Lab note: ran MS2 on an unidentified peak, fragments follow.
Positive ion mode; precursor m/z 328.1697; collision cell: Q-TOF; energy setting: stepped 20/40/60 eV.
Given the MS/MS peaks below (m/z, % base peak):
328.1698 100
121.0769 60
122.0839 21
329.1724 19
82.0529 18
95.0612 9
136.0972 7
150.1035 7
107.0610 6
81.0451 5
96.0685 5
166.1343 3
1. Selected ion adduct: [M+H]+
2. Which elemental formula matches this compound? C15H25N3O3S
3. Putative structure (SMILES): CN(CC1CCc2nccn2C1)S(=O)(=O)CCC1CCCO1
